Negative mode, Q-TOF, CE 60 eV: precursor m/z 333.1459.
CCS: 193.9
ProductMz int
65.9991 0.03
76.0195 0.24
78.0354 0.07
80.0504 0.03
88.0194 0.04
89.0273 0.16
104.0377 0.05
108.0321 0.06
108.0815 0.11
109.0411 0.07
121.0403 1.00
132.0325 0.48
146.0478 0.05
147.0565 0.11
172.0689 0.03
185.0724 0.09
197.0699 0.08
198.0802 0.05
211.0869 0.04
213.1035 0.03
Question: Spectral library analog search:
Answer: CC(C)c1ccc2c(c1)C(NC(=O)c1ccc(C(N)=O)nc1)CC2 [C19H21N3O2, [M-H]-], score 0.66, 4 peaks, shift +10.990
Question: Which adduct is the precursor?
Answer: [M-H]-
Question: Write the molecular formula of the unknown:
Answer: C17H22N2O5
Question: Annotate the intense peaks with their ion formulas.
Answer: 147.0565 C8H7N2O-, 132.0325 C7H4N2O-, 121.0403 C6H5N2O-, 89.0273 C6H3N-, 76.0195 C5H2N-
Question: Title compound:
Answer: 6-{[(1R,3R)-3-ethoxy-7-oxaspiro[3.5]nonan-1-yl]carbamoyl}pyridine-3-carboxylic acid
Question: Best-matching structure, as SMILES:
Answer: CCOC1CC(NC(=O)c2ccc(C(=O)O)cn2)C12CCOCC2
